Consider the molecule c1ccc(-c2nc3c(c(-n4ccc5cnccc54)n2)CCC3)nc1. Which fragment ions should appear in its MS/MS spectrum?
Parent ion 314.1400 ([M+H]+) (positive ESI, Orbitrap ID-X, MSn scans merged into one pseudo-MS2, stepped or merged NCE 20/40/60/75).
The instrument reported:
ABUNDANT [30-100%]: 314.141 [C19H16N5+] 96.044 196.087 [C12H10N3+]. LESS ABUNDANT [5-30%]: 51.023 78.034 [C5H4N+] 169.076 156.068 105.045 65.039 210.103 155.060. LOW ABUNDANCE [0-5%]: 115.054.
